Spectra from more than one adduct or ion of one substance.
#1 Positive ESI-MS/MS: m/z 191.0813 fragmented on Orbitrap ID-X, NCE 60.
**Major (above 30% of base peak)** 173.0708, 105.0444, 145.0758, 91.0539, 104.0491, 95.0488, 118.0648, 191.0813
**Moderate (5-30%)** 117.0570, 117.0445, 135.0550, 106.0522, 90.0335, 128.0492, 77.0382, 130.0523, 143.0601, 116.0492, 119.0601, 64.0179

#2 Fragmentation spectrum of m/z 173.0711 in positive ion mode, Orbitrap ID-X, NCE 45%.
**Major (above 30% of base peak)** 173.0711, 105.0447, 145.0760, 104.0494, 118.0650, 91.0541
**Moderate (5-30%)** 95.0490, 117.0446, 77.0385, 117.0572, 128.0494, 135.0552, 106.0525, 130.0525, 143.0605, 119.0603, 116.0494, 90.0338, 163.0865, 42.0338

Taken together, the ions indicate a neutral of 190.0740 from 191.0813 as [M+H]+, 190.0744 from 173.0711 as [M+H-H2O]+.
FORMULA	C10H10N2O2
FRAGMENTS	from the [M+H-H2O]+ precursor, 145.0760 C9H9N2+; 135.0552 C7H7N2O+; 130.0525 C8H6N2+; 128.0494 C9H6N+; 117.0446 C7H5N2+
SMILES	Cc1cc(C)n2ccc(C(=O)O)c2n1
